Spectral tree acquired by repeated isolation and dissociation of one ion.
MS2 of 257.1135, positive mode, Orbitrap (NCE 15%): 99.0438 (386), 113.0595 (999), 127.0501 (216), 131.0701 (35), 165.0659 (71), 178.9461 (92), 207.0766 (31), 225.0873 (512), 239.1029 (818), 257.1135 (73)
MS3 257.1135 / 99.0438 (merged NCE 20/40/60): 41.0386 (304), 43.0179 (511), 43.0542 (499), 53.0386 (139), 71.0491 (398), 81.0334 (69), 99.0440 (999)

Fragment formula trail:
C11H17N2O5+, minus C6H10N2O3 gives C5H7O2+
ADDUCT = [M+H]+
FORMULA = C11H16N2O5
SMILES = O=C(NC(C)(COC)CC(=O)O)c1cc(C)on1
